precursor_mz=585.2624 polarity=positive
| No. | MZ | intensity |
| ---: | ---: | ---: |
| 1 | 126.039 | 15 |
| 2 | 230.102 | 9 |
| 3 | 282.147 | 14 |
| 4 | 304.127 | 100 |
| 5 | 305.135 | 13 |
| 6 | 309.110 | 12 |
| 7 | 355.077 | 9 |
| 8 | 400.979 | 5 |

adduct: [2M+Na]+
formula: C13H19N3O4
instrument: Bruker timsTOF Pro 2
collision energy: 40 eV
ccs: 227.7
